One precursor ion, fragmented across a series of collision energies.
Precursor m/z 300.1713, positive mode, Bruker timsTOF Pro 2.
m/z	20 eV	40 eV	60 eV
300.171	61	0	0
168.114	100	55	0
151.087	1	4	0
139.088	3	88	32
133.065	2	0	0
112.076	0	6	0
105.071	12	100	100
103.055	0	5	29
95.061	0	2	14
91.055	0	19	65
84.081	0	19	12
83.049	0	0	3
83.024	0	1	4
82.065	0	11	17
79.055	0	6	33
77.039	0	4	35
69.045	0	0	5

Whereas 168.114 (C8H14N3O+) is the most intense fragment under gentle conditions, 105.071 (C8H9+) prevails under harsh ones.
Ion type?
[M+H]+
Formula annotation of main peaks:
168.114 C8H14N3O+; 139.088 C7H11N2O+; 105.071 C8H9+; 103.055 C8H7+; 95.061 C5H7N2+; 91.055 C7H7+; 84.081 C5H10N+; 82.065 C5H8N+
Formula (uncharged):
C17H21N3O2
Structure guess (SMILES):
Cc1noc(C2CCCN(C(=O)CCc3ccccc3)C2)n1
